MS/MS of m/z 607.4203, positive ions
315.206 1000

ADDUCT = [2M+Na]+
FORMULA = C17H28N2O2
RDBE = 5
INSTRUMENT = Bruker timsTOF Pro 2
COLLISION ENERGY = 60 eV
CCS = 251.4
